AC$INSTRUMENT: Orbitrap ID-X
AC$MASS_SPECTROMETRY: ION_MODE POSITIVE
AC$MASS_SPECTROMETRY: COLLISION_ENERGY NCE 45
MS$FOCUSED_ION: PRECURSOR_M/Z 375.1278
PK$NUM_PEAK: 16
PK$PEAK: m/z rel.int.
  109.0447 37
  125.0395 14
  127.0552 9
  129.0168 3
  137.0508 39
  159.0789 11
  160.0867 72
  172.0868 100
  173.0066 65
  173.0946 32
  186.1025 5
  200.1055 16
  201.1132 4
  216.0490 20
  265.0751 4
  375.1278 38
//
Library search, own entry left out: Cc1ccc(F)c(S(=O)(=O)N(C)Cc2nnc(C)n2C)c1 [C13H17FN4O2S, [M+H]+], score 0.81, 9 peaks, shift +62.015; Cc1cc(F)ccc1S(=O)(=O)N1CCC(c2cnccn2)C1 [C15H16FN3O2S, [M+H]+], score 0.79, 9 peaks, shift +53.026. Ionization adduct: [M+H]+. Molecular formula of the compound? C18H19FN4O2S. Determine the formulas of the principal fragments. 173.0066 C7H6FO2S+, 172.0868 C10H10N3+, 160.0867 C9H10N3+. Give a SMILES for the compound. Cc1cc(F)ccc1S(=O)(=O)NCCn1nc(-c2cccnc2)cc1C.
